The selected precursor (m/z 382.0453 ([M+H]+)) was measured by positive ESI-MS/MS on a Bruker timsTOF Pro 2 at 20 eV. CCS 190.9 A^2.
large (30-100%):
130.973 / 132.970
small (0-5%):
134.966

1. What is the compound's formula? C16H16ClN3O2S2
2. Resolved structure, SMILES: C1CN(Cc2ccc(Cl)s2)CCN1S(=O)(=O)c1ccc(C#N)cc1
3. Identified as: 4-({4-[(5-chlorothiophen-2-yl)methyl]piperazin-1-yl}sulfonyl)benzonitrile
